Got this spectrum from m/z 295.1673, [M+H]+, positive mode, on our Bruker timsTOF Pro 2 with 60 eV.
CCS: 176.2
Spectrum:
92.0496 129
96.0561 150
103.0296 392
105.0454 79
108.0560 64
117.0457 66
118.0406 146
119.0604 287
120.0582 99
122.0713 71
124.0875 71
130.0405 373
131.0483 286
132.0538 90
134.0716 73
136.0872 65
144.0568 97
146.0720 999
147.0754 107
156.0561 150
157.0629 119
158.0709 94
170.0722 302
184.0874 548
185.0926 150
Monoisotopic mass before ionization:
294.1593
What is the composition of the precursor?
C16H19N6+
What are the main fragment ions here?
184.0874 C11H10N3+; 146.0720 C8H8N3+; 103.0296 C6H3N2+
Molecular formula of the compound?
C16H18N6
Ring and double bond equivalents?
11
Q: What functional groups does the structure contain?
aniline nitrogen; nitrile; pyridine; piperidine
Compound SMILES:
n1ncn(C2CC2)c1C1CCCN(c2ccc(C#N)nc2)C1
